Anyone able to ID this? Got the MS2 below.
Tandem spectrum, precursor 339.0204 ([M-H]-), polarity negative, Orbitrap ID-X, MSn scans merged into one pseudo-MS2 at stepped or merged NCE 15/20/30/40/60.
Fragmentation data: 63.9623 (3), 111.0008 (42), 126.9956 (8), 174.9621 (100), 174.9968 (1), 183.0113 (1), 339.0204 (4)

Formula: C14H13ClN2O4S
Smiles: O=C(O)CN(Cc1ccccn1)S(=O)(=O)c1cccc(Cl)c1
